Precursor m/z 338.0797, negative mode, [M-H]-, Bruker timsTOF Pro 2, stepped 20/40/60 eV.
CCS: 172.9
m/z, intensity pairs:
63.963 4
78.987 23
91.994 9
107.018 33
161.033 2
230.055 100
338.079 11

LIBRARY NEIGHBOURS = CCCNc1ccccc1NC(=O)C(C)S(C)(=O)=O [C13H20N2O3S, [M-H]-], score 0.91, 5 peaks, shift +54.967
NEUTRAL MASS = 339.0864
FORMULA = C12H16F3N3O3S
FRAGMENTS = 230.055 C9H7F3N3O-; 107.018 C3H7O2S-; 78.987 CH3O2S-
SMILES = CC(C(=O)NCCNc1ccc(C(F)(F)F)cn1)S(C)(=O)=O
NAME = 2-methanesulfonyl-N-(2-{[5-(trifluoromethyl)pyridin-2-yl]amino}ethyl)propanamide
